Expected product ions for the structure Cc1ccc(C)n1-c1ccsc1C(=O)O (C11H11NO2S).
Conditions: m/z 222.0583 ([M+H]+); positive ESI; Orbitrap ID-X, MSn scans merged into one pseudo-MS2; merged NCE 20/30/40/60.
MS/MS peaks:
65.039 49 C5H5+
89.039 96
91.054 85
115.054 40
116.049 59
117.057 63
130.065 45
134.018 53
143.073 40
160.022 647 C9H6NS+
161.029 53 C9H7NS+
176.053 671 C10H10NS+
186.037 73 C11H8NS+
189.024 999 C10H7NOS+
204.048 835 C11H10NOS+
222.059 174 C11H12NO2S+
